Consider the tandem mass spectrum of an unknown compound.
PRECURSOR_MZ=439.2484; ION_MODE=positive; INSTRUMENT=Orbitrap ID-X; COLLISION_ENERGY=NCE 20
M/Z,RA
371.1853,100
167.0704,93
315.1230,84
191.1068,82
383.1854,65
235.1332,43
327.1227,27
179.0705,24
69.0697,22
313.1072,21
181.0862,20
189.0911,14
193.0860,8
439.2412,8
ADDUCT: [M+H]+
PRECURSOR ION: C27H35O5+
DIAGNOSTIC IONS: 69.0697 = prenyl cation
FORMULA: C27H34O5
RDBE: 11
CLASS: Isoflavonoids / O-methylated isoflavonoids
NP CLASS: Shikimates and Phenylpropanoids / Isoflavonoids
GROUPS: phenol; methoxy; benzene ring; prenyl
SMILES: COc1cc2c(c(OC)c1CC=C(C)C)CC(c1ccc(O)c(CC=C(C)C)c1O)CO2
NAME: Licorisoflavan A
MAIN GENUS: Glycyrrhiza
